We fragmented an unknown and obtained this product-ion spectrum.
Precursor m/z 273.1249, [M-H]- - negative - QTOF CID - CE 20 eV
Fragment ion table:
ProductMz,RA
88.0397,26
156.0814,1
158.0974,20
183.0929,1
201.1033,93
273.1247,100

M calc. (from [M-H]-): 273.1249 + 1.0073 = 274.1322 Da
Within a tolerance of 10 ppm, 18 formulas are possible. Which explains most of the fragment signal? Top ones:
C8H18N8OS -0.9 ppm, 86%
C15H18N2O3 +1.6 ppm, 100%
C9H19N6O2P +5.3 ppm, 100%
C8H15FN8O2 +7.2 ppm, 100%
Equal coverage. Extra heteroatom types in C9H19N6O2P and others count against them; C15H18N2O3 stands (+1.6 ppm, RDBE 8).
Working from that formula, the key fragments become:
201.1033 C12H13N2O-, loss of C3H4O2
158.0974 C11H12N-, loss of C4H5NO3
88.0397 C3H6NO2-, loss of C12H11NO
Substructure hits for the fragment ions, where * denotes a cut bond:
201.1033 *NC(=O)CCc1cn(C)c2ccccc12
158.0974 *CCc1cn(C)c2ccccc12
88.0397 *NCCC(=O)O
Our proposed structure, Cn1cc(CCC(=O)NCCC(=O)O)c2ccccc21, matches the formula C15H18N2O3.
